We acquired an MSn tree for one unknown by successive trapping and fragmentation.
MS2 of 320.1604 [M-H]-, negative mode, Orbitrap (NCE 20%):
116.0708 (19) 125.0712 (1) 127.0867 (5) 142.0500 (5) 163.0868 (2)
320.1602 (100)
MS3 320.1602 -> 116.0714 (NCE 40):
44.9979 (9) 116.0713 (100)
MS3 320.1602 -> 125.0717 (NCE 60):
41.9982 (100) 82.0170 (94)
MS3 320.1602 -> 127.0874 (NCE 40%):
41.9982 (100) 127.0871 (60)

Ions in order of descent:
C16H22N3O4- -(C11H12N2O2)-> C5H10NO2-
{"formula": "C16H23N3O4", "smiles": "CC(C)C(NC(=O)Cn1nc2c(cc1=O)CCCCC2)C(=O)O"}
